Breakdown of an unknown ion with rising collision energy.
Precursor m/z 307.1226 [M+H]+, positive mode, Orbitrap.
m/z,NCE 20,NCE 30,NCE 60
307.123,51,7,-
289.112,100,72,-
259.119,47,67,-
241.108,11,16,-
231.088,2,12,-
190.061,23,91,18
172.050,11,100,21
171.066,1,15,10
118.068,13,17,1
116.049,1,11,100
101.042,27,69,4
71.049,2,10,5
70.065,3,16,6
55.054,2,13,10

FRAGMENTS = 289.112 C14H17N4OS+; 259.119 C13H15N4O2+; 241.108 C13H13N4O+; 231.088 C11H11N4O2+; 172.050 C9H6N3O+; 171.066 C9H7N4+; 118.068 C5H12NS+; 101.042 C5H9S+
FORMULA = C14H18N4O2S
SMILES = CSCCC(CO)NC(=O)c1cc(-c2ccccn2)n[nH]1
